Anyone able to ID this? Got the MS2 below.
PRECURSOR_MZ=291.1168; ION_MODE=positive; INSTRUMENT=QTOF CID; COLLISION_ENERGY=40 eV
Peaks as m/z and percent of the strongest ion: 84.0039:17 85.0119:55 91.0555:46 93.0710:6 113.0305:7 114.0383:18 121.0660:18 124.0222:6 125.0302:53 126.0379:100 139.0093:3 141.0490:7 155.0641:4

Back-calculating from [M+H]+, 291.1168 - 1.0073 yields a neutral mass of 290.1095 Da.
Formula: C15H18N2O2S, +2.2 ppm, RDBE 8 (one of 37 candidates at 10 ppm).
Product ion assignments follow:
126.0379 C6H8NS+, loss of C9H11NO2
125.0302 C6H7NS+, loss of C9H12NO2
121.0660 C8H9O+, loss of C7H10N2OS
114.0383 C5H8NS+, loss of C10H11NO2
91.0555 C7H7+, loss of C8H12N2O2S
Suggested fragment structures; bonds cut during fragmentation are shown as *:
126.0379 *CCc1csc(C)n1
125.0302 *CCc1csc(C)n1
121.0660 *COc1ccccc1C
114.0383 *Cc1csc(C)n1
Spectrum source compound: Cc1nc(CCNC(=O)COc2ccccc2C)cs1, C15H18N2O2S.
